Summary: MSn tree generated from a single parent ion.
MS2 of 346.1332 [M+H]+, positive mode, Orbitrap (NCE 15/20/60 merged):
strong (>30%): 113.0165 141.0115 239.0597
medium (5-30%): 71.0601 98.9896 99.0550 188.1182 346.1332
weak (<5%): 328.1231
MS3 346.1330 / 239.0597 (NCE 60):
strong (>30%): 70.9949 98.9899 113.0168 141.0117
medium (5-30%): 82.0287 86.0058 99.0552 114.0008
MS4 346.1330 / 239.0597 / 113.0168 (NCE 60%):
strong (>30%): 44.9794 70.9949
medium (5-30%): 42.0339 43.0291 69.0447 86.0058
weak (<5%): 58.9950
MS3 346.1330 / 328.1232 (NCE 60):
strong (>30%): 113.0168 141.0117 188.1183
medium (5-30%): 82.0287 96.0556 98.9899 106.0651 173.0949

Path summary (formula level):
C16H20N5O2S+, minus C7H9N gives C9H11N4O2S+, minus C5H6N2O2 gives C4H5N2S+
C16H20N5O2S+, minus H2O gives C16H18N5OS+
FORMULA	C16H19N5O2S
SMILES	N(NC(=O)Cc1csc(N)n1)=C(C)CC(=O)Nc1ccccc1C
